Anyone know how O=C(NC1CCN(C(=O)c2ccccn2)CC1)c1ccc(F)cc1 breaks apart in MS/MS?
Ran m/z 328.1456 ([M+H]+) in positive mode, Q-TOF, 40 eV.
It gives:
DOMINANT (> 30 %) at m/z 78.0340 / 123.0245.
INTERMEDIATE (5–30 %) at m/z 95.0295 / 106.0291 / 135.0557 / 189.1028.
MINOR (≤ 5 %) at m/z 75.0232 / 84.0809.
